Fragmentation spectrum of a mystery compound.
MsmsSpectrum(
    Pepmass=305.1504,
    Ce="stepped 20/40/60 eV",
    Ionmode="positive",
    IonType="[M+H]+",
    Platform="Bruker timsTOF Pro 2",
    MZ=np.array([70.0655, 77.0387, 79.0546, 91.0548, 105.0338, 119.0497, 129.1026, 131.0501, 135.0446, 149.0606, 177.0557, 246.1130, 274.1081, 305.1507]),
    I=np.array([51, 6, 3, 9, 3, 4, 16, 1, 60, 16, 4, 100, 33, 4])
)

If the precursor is [M+H]+, then M = 305.1504 - 1.0073 = 304.1431 Da.
There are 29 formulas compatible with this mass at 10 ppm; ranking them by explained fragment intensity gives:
C9H20N8O2S +0.4 ppm, 100%
C16H20N2O4 +2.7 ppm, 100%
C9H17FN8O3 +7.8 ppm, 100%
Equal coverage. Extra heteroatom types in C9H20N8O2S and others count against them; C16H20N2O4 stands (+2.7 ppm, RDBE 8).
Fragment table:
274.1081 C15H16NO4+, loss of methylamine (CH5N)
246.1130 C14H16NO3+, loss of C2H5NO
135.0446 C8H7O2+, loss of C8H14N2O2
129.1026 C6H13N2O+, loss of C10H8O3
70.0655 C4H8N+, loss of C12H13NO4; pyrrolinium (proline/pyrrolidine immonium)
Product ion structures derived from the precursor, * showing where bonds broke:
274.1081 *C(=O)C1CCCN1C(=O)CCc1cccc2c1OCO2
246.1130 *C1CCCN1C(=O)CCc1cccc2c1OCO2
135.0446 *Cc1cccc2c1OCO2
129.1026 *N1CCCC1C(=O)NC
On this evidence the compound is 1-[3-(1,3-dioxaindan-4-yl)propanoyl]-N-methylpyrrolidine-2-carboxamide (C16H20N2O4), SMILES C1CCN(C(=O)CCc2cccc3c2OCO3)C1C(=O)NC.
